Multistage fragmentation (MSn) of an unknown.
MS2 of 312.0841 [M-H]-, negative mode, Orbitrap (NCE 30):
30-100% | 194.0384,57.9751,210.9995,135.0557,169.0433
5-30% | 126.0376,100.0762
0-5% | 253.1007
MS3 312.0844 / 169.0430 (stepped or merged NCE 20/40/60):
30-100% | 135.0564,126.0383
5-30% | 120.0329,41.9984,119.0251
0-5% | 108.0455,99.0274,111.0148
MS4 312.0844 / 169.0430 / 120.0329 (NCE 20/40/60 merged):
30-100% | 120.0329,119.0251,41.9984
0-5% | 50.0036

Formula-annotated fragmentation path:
C13H18N3O2S2-, minus C6H9NOS gives C7H9N2OS-
Which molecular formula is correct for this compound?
C13H19N3O2S2
Structure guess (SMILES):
Cc1sc(NC(=S)NC(=O)CC(C)C)c(C(N)=O)c1C
